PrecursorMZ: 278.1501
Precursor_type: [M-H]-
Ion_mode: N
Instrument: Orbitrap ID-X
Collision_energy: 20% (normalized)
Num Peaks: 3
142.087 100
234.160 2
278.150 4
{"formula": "C14H21N3O3", "groups": "carboxylic acid; amide; piperidine; pyrazole", "smiles": "Cc1n[nH]c(C)c1CC(=O)N1CCCCC1CC(=O)O"}
